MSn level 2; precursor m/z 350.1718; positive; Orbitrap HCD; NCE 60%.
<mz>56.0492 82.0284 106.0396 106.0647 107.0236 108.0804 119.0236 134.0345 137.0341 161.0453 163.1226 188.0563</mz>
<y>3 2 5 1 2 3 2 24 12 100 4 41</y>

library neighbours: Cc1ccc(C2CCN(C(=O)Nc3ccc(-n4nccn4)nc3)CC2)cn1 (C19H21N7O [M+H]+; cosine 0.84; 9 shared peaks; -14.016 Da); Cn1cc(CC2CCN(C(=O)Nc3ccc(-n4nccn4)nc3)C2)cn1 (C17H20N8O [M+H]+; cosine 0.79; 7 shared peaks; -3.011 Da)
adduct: [M+H]+
candidate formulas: C16H29FNO2PS (+1.3 ppm), C9H25ClFN7O4 (+1.3 ppm), C18H19N7O (-1.7 ppm), C14H27ClF3NO3 (+3.9 ppm); 25 CHNOPSFCl formulas within 5 ppm
formula: C18H19N7O
fragments: 188.0563 C8H6N5O+, 163.1226 C10H15N2+, 134.0345 C6H4N3O+, 106.0396 C5H4N3+, 56.0492 C3H6N+
name: 4-(pyridin-3-yl)-N-[6-(2H-1,2,3-triazol-2-yl)pyridin-3-yl]piperidine-1-carboxamide
smiles: O=C(Nc1ccc(-n2nccn2)nc1)N1CCC(c2cccnc2)CC1
